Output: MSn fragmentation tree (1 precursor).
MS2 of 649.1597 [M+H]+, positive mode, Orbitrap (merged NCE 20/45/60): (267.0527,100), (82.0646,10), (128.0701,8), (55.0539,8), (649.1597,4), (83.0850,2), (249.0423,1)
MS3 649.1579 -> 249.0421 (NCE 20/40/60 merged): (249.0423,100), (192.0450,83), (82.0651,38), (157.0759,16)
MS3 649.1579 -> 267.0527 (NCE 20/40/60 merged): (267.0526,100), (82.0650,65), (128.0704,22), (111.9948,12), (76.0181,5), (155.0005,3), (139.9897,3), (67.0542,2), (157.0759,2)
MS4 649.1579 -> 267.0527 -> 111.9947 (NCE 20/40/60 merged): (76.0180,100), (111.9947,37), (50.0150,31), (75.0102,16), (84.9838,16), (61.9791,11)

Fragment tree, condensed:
C29H35Cl2N6O3S2+ -(C17H25ClN4OS2)-> C12H10ClN2O2+
C29H35Cl2N6O3S2+ -(C17H23ClN4S2)-> C12H12ClN2O3+ -(C7H9NO3)-> C5H3ClN+
{"formula": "C29H34Cl2N6O3S2", "class": "Piperazines", "name": "Avatrombopag", "smiles": "O=C(Nc1nc(-c2cc(Cl)cs2)c(N2CCN(C3CCCCC3)CC2)s1)c1cnc(N2CCC(C(=O)O)CC2)c(Cl)c1"}
